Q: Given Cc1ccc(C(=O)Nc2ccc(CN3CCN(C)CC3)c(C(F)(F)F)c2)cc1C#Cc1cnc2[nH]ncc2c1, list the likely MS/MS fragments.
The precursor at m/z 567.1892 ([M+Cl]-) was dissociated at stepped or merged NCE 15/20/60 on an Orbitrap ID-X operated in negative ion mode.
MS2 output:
# tall
231.0795 / 531.2103 / 432.1208
# medium
263.0690 / 112.9848 / 200.0321 / 234.0665 / 431.1140
